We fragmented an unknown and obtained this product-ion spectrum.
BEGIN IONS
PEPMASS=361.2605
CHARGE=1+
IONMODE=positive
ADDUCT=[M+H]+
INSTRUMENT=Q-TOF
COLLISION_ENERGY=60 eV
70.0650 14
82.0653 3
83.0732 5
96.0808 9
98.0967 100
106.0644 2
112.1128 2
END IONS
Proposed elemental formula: C20H32N4O2. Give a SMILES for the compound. CN1CCC(N2CCC(CCN(C)c3cccc(C(=O)O)n3)CC2)CC1. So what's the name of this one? 6-[methyl(2-{1'-methyl-[1,4'-bipiperidin]-4-yl}ethyl)amino]pyridine-2-carboxylic acid.
